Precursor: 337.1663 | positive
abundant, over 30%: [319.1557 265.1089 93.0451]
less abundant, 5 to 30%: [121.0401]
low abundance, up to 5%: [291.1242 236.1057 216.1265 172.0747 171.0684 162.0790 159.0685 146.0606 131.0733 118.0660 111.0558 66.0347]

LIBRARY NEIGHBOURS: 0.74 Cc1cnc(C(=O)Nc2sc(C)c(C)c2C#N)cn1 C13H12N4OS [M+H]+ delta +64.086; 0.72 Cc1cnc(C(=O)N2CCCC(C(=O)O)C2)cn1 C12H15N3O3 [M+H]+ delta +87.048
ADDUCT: [M+H]+
FORMULA: C19H20N4O2
FRAGMENTS: 319.1557 C19H19N4O+, 265.1089 C15H13N4O+, 162.0790 C9H10N2O+, 121.0401 C6H5N2O+, 93.0451 C5H5N2+
NEUTRAL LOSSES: H2O (water) to 319.1557
SMILES: Nc1ccnc(C(=O)Nc2ccc3c(c2)CCC(=O)N3CC2CC2)c1
INSTRUMENT: Bruker timsTOF Pro 2
COLLISION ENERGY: 40 eV
CCS: 193.3
